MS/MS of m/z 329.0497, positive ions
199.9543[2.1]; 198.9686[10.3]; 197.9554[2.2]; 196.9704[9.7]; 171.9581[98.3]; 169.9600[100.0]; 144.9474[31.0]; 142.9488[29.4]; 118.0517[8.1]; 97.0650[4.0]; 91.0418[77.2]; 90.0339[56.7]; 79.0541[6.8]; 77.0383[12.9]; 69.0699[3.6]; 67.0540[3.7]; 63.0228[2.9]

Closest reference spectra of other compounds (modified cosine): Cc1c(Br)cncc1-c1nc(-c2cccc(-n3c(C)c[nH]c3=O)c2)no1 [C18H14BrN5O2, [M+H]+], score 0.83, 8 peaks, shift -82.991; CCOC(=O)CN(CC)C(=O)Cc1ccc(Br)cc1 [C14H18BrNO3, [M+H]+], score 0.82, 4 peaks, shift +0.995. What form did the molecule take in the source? [M+H]+. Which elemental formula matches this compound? C13H17BrN2O3. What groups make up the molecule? amide, alcohol, pyridine, aryl bromide. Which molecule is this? 3-bromo-N-[3-(2-hydroxyethyl)oxolan-3-yl]-6-methylpyridine-2-carboxamide. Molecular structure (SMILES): Cc1ccc(Br)c(C(=O)NC2(CCO)CCOC2)n1. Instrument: Bruker timsTOF Pro 2. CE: 60 eV. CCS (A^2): 162.5.
